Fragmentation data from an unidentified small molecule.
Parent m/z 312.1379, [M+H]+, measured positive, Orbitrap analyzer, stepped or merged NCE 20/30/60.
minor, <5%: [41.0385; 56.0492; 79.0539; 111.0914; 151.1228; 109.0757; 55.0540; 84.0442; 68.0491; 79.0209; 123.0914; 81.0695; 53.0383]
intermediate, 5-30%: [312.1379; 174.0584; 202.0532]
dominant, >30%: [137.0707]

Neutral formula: C14H21N3O3S. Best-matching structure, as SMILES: C=CCN(C(=O)c1c(C)nn(C)c1C)C1CCS(=O)(=O)C1.
